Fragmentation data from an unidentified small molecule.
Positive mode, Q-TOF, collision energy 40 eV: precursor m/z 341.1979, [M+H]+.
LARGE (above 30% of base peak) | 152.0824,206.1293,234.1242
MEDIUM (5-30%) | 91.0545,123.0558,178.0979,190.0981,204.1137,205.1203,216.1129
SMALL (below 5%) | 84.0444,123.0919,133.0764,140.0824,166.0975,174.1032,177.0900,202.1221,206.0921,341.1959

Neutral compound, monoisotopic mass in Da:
340.1899
Q: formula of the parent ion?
C19H25N4O2+
Fragment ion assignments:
234.1242 C12H16N3O2+, 206.1293 C11H16N3O+, 204.1137 C11H14N3O+, 190.0981 C10H12N3O+, 178.0979 C9H12N3O+, 152.0824 C7H10N3O+, 123.0558 C6H7N2O+, 91.0545 C7H7+
Which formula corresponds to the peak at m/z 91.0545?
C7H7+
Neutral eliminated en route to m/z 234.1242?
C7H9N
Are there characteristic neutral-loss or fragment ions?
91.0545 = benzyl/tropylium
Determine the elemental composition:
C19H24N4O2
Sum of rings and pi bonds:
10
Which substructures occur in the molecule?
amide; methoxy; aniline nitrogen; benzene ring; piperidine; pyrimidine
Best-matching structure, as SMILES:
COc1cc(C)nc(N2CCC(C(=O)NCc3ccccc3)CC2)n1
